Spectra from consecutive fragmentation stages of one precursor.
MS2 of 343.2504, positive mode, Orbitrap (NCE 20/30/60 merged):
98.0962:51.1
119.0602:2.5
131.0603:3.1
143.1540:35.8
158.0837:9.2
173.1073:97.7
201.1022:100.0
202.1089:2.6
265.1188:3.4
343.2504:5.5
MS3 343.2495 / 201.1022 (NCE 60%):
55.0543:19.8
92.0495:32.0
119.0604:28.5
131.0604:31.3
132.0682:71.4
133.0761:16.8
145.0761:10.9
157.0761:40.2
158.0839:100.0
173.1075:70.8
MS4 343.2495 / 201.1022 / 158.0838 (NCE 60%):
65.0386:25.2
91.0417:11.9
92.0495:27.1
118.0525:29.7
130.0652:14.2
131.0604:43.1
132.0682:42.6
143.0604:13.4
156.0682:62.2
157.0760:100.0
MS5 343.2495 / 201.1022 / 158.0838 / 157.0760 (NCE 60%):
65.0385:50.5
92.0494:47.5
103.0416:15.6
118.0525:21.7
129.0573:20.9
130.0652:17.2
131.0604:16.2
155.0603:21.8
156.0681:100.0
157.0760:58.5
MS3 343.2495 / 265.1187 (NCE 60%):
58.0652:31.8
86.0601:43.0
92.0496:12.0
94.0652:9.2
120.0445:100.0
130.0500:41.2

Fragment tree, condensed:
C20H31N4O+, minus C8H18N2 gives C12H13N2O+, minus C2H3O gives C10H10N2+, minus H gives C10H9N2+
1. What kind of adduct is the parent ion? [M+H]+
2. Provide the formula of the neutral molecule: C20H30N4O
3. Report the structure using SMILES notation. CN(C)CC1CCN(C(=O)C(C)(C)Cc2nc3ccccc3[nH]2)CC1
